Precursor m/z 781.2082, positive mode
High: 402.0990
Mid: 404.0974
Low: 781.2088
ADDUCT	[2M+Na]+
FORMULA	C18H19ClFN3O3
PRECURSOR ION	C36H38Cl2F2N6NaO6+
INSTRUMENT	Bruker timsTOF Pro 2
COLLISION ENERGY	20 eV
CCS	275.0
